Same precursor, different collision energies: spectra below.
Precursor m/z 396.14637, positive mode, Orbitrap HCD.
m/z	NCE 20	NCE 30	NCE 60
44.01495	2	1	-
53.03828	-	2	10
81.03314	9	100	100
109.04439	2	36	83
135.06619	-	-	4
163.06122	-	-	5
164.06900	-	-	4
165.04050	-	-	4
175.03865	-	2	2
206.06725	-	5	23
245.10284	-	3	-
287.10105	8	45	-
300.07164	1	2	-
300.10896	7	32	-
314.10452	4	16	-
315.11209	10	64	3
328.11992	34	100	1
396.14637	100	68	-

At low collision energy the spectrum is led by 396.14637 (C20H19FN5O3+); at high energy, 81.03314 (C5H5O+) takes over.
Adduct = [M+H]+
Fragments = 328.11992 C16H15FN5O2+, 314.10452 C15H13FN5O2+, 300.10896 C14H14N5O3+, 287.10105 C13H13N5O3+, 206.06725 C8H8N5O2+, 109.04439 C7H6F+, 81.03314 C5H5O+
Formula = C20H18FN5O3
Smiles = Cn1c(=O)n(Cc2ccccc2F)c(=O)c2c1nc1n2CCN1Cc1ccco1
